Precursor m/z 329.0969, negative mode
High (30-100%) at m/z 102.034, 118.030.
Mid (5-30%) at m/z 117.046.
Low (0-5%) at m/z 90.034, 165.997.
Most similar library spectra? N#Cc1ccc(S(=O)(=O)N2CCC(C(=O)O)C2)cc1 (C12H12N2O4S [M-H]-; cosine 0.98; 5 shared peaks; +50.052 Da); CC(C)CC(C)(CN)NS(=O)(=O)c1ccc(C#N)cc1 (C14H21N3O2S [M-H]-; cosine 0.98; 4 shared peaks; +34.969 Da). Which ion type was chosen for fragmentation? [M-H]-. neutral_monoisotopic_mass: 330.1038. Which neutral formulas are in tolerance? C17H18N2O3S (+1.1 ppm), C16H23ClO3S (-4.4 ppm), C10H23N2O6PS (+8.3 ppm); 74 CHNOPSFCl formulas within 10 ppm. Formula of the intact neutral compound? C17H18N2O3S. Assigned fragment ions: 102.034 C7H4N-. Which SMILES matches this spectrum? CC(c1ccccc1)C(CO)NS(=O)(=O)c1ccc(C#N)cc1. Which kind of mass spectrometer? Bruker timsTOF Pro 2. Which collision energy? 60 eV. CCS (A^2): 173.8.
